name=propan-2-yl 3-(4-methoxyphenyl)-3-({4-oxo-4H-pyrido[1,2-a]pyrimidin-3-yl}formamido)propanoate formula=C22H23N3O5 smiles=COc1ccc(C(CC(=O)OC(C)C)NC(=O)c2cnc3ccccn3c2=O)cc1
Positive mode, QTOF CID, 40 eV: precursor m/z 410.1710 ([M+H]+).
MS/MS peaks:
194.082 25
190.061 11
179.071 15
175.050 19
173.035 100
147.056 39
137.060 83
135.081 69
135.044 38
121.065 67
120.057 44
105.045 21
CCS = 211.7
